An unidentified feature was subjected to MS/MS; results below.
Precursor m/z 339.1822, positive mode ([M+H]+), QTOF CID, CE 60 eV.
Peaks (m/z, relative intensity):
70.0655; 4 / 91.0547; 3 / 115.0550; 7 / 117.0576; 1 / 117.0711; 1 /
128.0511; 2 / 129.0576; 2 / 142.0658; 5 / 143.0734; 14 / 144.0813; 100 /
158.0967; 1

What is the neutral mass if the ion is [M+H]+? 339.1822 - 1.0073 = 338.1749 Da.
Tolerance 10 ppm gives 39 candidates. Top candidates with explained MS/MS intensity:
C16H23FN4O3 -1.5 ppm, 100%
C19H22N4O2 +1.9 ppm, 98%
C17H27N2O3P -3.0 ppm, 99%
C12H19FN10O +6.5 ppm, 100%
C15H18N10 +9.9 ppm, 98%
Fragment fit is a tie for C19H22N4O2 and C16H23FN4O3. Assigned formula C19H22N4O2 (+1.9 ppm, RDBE 11).
Key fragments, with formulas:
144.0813 C10H10N+, loss of C9H13N3O2
143.0734 C10H9N+, loss of C9H14N3O2
142.0658 C10H8N+, loss of C9H15N3O2
115.0550 C9H7+, loss of C10H16N4O2
70.0655 C4H8N+, loss of C15H15N3O2; pyrrolinium (proline/pyrrolidine immonium)
Annotation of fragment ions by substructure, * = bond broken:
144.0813 *Cc1c[nH]c2c(C)cccc12
143.0734 *Cc1c[nH]c2c(C)cccc12
142.0658 *Cc1c[nH]c2c(C)cccc12
70.0655 *C1CCCN1*
Structure: c1ccc2c(CCC(=O)N3CCCC3c3noc(C)n3)c[nH]c2c1C (C19H22N4O2).
This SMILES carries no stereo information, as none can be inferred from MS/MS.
